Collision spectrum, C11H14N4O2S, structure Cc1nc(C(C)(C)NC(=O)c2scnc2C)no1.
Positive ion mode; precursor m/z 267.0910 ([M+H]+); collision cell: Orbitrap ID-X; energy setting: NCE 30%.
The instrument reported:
58.0650:22 100.0213:24 126.0006:40 143.0272:10 183.0586:100 267.0912:14
